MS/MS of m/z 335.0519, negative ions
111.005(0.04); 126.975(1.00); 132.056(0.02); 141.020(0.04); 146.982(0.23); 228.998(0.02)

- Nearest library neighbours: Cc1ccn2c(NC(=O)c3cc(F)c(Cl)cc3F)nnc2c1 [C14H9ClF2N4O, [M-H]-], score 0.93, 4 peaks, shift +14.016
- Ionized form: [M-H]-
- Molecular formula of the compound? C15H11ClF2N4O
- SMILES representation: Cn1ncc2cc(C(=O)NCc3cc(F)c(Cl)cc3F)cnc21
- MS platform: Bruker timsTOF Pro 2
- Energy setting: 60 eV
- CCS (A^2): 176.6
